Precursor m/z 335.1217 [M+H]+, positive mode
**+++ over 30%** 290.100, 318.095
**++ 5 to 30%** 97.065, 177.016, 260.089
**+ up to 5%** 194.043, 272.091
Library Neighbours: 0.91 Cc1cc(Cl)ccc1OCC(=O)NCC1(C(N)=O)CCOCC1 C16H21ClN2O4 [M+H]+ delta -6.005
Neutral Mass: 334.1140
Candidate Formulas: C9H23FN4O4S2 (-0.2 ppm), C14H17F3N2O4 (+1.1 ppm), C20H18N2OS (+1.3 ppm), C17H16F6 (-3.6 ppm), C13H23N2O4PS (+8.4 ppm); 76 CHNOPSFCl formulas within 10 ppm
Formula: C14H17F3N2O4
Fragments: 318.095 C14H15F3NO4+; 290.100 C13H15F3NO3+; 260.089 C12H13F3NO2+; 177.016 C7H4F3O2+; 97.065 C6H9O+
Name: 4-({[5-methyl-2-(trifluoromethyl)furan-3-yl]formamido}methyl)oxane-4-carboxamide
Smiles: Cc1cc(C(=O)NCC2(C(N)=O)CCOCC2)c(C(F)(F)F)o1
Instrument: Bruker timsTOF Pro 2
Collision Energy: 20 eV
Ccs: 169.8
